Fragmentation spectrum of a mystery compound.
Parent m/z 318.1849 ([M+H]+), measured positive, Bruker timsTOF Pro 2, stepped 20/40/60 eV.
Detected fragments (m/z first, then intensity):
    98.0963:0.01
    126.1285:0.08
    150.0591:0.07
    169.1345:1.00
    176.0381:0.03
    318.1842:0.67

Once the [M+H]+ adduct is accounted for, M = 318.1849 - 1.0073 = 317.1776 Da.
Formula: C14H27N3O3S, +1.0 ppm, RDBE 3 (one of 20 candidates at 10 ppm).
Interpreting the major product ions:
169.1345 C9H17N2O+, loss of C5H11NO2S
150.0591 C5H12NO2S+, loss of C9H16N2O
126.1285 C8H16N+, loss of C6H12N2O3S
Suggested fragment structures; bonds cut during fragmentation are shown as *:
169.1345 *C(=O)NCCC1CCN(C)CC1
150.0591 *N1CCC(S(C)(=O)=O)C1
126.1285 *CCC1CCN(C)CC1
What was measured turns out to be CN1CCC(CCNC(=O)N2CCC(S(C)(=O)=O)C2)CC1, i.e. C14H27N3O3S.
